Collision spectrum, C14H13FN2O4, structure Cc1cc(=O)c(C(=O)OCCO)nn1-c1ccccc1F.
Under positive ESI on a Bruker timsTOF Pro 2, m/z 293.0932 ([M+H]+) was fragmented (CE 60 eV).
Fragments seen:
5 to 30% at m/z 101.039	128.051	134.041	148.056	173.051 [C10H6FN2+].
over 30% at m/z 107.030	133.033	160.044 [C9H5FN2+].
Collision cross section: 160.8
